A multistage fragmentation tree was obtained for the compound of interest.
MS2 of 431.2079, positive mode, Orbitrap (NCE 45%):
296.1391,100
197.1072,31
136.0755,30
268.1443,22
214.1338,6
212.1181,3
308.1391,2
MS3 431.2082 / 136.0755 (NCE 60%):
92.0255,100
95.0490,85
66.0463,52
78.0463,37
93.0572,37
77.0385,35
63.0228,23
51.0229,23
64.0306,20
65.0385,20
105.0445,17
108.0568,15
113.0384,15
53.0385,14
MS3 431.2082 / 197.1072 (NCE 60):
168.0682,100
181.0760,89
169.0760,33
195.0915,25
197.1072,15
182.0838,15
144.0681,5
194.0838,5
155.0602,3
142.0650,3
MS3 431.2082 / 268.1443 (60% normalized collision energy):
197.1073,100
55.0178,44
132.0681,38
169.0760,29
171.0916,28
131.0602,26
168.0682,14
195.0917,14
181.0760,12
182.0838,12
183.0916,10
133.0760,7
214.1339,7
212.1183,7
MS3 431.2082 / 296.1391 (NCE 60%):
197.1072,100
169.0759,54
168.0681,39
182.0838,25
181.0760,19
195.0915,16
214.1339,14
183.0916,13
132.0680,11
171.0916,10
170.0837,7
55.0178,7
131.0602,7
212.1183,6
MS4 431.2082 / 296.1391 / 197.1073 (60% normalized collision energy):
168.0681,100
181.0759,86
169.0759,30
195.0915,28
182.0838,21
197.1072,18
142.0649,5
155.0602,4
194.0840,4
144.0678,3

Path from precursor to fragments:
C25H27N4O3+, minus C17H17N3O2 gives C8H10NO+
C25H27N4O3+, minus C12H14N2O3 gives C13H13N2+
C25H27N4O3+, minus C9H9NO2 gives C16H18N3O+
C25H27N4O3+, minus C8H9NO gives C17H18N3O2+, minus C4H5NO2 gives C13H13N2+
Question: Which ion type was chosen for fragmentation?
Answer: [M+H]+
Question: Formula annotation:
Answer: C25H26N4O3
Question: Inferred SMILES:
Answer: COc1cccc(N2CC(C(=O)N3CCC(c4ccc5cccnc5n4)CC3)CC2=O)c1
Question: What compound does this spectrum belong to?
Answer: 1-(3-methoxyphenyl)-4-[4-(1,8-naphthyridin-2-yl)piperidine-1-carbonyl]pyrrolidin-2-one
